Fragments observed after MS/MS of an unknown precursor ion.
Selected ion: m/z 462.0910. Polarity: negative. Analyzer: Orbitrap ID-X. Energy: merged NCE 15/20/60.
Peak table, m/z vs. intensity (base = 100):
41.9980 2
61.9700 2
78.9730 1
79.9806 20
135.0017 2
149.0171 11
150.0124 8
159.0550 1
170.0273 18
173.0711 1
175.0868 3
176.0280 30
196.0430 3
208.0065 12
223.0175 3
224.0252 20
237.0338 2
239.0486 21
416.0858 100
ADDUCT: [M+HCOO]-
FORMULA: C18H19N5O3S2
SMILES: N1(c2ncnc3sccc23)CCN(C(=O)c2cc(S(N)(=O)=O)ccc2C)CC1
